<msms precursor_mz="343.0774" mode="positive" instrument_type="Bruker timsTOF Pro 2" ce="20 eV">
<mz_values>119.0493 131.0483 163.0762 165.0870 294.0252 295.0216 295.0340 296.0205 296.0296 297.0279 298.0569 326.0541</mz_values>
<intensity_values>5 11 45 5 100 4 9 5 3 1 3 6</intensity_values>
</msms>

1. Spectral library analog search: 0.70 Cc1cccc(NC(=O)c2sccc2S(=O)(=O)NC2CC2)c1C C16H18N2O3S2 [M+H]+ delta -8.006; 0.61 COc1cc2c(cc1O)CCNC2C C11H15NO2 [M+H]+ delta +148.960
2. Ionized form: [M+NH4]+
3. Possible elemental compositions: C9H15F4NO3S2 (+1.9 ppm), C14H15NO4S2 (-2.1 ppm), C10H3F4N9 (-3.6 ppm), C20H8ClN3 (+8.9 ppm); 81 CHNOPSFCl formulas within 10 ppm
4. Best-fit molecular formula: C14H15NO4S2
5. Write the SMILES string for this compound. COC(=O)c1ccc(CCNS(=O)(=O)c2cccs2)cc1
